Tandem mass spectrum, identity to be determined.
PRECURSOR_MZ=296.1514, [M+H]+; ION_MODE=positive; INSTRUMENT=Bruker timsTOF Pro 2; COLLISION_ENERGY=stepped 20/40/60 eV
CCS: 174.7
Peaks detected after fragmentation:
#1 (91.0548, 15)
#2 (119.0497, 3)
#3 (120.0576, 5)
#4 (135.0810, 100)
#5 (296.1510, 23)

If [M+H]+ is correct, the neutral compound is 296.1514 - 1.0073 = 295.1441 Da.
formula_candidates=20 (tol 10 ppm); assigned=C16H17N5O; error=+2.8 ppm; rdbe=11
The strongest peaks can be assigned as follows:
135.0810 C9H11O+, loss of C7H7N5
91.0548 C7H7+, loss of C9H11N5O; benzyl/tropylium
Substructure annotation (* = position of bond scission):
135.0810 *Cc1ccc(OC)c(C)c1
91.0548 *c1ccc(*)c(C)c1
Pretty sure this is COc1ccc(CNc2ncnc3nc(N)ccc23)cc1C - formula checks out as C16H17N5O.
